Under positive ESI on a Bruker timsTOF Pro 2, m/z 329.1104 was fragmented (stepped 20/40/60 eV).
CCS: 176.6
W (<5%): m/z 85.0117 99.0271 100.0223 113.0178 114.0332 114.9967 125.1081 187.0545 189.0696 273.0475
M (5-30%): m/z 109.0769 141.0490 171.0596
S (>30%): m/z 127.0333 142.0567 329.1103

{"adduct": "[M+H]+", "formula": "C13H20N4O2S2", "smiles": "CCc1nc(NS(=O)(=O)c2cn(CC(C)C)cn2)sc1C"}
